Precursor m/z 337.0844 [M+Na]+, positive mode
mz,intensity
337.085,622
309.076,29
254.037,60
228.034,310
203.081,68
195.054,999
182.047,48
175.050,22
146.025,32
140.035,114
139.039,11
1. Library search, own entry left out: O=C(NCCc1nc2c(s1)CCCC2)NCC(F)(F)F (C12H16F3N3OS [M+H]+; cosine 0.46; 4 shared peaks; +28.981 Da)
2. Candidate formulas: C14H14N6OS (+0.6 ppm), C11H20F2N2O2S2 (+5.6 ppm), C11H20FO7P (+6.7 ppm); 59 CHNOPSFCl formulas within 10 ppm
3. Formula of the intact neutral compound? C14H14N6OS
4. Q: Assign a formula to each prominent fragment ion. 228.034 C10H6N5S+, 195.054 C10H8N2NaO+, 140.035 C7H5N2Na+
5. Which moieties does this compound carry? amide, nitrile, thioether, benzene ring
6. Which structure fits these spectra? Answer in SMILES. N(C(=O)CCSc1nnnn1C1CC1)c1ccccc1C#N
7. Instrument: Bruker timsTOF Pro 2
8. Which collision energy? stepped 20/40/60 eV
9. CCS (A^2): 174.7
